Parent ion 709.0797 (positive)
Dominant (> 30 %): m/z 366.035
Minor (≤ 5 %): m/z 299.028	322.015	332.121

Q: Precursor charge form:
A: [2M+Na]+
Q: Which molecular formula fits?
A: C16H13N3O2S2
Q: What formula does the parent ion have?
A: C32H26N6NaO4S4+
Q: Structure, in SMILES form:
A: c1sccc1-c1nc(C(=O)NC(C(N)=O)c2ccccc2)cs1
Q: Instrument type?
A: Bruker timsTOF Pro 2
Q: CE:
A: 40 eV
Q: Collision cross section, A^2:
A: 262.5
